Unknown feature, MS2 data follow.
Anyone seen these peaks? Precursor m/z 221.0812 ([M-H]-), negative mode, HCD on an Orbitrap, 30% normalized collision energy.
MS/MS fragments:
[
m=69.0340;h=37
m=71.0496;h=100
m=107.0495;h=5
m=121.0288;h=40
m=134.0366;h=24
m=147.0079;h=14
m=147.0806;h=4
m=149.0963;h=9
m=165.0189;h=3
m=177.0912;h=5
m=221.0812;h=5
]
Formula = C12H14O4
Name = Monobutyl phthalate
Smiles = CCCCOC(=O)c1ccccc1C(=O)O
